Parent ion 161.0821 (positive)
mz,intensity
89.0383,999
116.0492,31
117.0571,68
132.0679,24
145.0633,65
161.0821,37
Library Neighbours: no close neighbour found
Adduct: [M+H]+
Candidate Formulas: C8H8N4 (-0.5 ppm)
Formula: C8H8N4
Fragments: 145.0633 C8H7N3+
Class: Benzodiazines
Smiles: NNc1nncc2ccccc12
Name: hydralazine
Main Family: Asteraceae
Instrument: Orbitrap ID-X
Collision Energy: 45% (normalized)
